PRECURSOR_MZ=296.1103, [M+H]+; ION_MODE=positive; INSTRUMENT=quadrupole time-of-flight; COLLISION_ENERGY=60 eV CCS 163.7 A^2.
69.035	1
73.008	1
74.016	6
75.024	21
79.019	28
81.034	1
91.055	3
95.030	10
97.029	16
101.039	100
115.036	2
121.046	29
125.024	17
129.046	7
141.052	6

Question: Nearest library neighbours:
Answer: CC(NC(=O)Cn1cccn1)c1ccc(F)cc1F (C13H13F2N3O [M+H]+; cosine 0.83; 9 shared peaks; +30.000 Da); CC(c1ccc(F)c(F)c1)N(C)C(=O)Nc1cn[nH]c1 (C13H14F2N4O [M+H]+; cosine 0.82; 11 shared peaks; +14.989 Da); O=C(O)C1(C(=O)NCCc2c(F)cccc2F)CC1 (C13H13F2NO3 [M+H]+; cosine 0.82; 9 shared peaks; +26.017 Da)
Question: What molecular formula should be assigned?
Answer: C15H15F2NO3
Question: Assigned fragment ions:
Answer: 141.052 C8H7F2+, 125.024 C6H5O3+
Question: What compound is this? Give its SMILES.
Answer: CC(c1cc(F)ccc1F)N(C)Cc1ccc(C(=O)O)o1
